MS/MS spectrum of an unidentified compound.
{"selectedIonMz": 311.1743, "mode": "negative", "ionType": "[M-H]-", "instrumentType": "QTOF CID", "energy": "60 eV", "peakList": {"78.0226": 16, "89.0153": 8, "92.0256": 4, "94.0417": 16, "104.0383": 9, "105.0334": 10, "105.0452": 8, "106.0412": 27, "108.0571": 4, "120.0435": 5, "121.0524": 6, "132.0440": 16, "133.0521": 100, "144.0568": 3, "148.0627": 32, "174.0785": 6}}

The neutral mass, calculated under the [M-H]- assumption, is 311.1743 + 1.0073 = 312.1816 Da.
Q: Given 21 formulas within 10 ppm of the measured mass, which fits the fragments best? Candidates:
C15H20N8 +1.5 ppm, 100%
C12H21FN8O -2.1 ppm, 100%
C14H24N4O4 +5.8 ppm, 99%
C12H24N8S -9.2 ppm, 100%
Result: C15H20N8 (+1.5 ppm, RDBE 10). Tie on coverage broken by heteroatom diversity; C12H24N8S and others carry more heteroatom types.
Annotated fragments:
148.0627 C6H6N5-, loss of C9H13N3
133.0521 C6H5N4-, loss of C9H14N4
132.0440 C6H4N4-, loss of C9H15N4
106.0412 C5H4N3-, loss of C10H15N5
105.0334 C5H3N3-, loss of C10H16N5
94.0417 C4H4N3-, loss of C11H15N5
78.0226 C4H2N2-, loss of C11H17N6
Annotation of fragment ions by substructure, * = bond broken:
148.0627 *Nc1ccc2nnc(C)n2n1
133.0521 *c1ccc2nnc(C)n2n1
132.0440 *c1ccc2nnc(C)n2n1
94.0417 *N(*)c1cnn(C)c1
Our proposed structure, Cc1nnc2ccc(NC3CCCN(c4cnn(C)c4)C3)nn12, matches the formula C15H20N8.
